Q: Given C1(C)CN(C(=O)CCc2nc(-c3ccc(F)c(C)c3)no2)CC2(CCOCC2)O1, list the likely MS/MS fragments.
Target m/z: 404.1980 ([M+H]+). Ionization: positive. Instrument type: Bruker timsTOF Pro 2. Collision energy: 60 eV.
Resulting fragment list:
151.0674|100 "C8H8FN2+"; 162.0720|93; 97.0655|57 "C6H9O+"; 109.0449|52 "C7H6F+"; 84.0445|51 "C4H6NO+"; 112.0760|44 "C6H10NO+"; 140.0712|38; 79.0546|38 "C6H7+"; 226.1457|31; 205.0776|30 "C11H10FN2O+"; 163.0700|26; 154.1231|21 "C9H16NO+"; 188.0514|21 "C11H7FNO+"; 122.0973|21; 94.0656|19 "C6H8N+"; 77.0386|18 "C6H5+"
